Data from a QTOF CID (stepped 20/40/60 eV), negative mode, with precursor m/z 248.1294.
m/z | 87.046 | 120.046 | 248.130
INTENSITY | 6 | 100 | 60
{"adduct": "[M-H]-", "formula": "C14H19NO3", "fragments": "120.046 C7H6NO-, 87.046 C4H7O2-", "smiles": "c1ccccc1C(=O)NC(C)(C)C(C)(C)C(=O)O"}
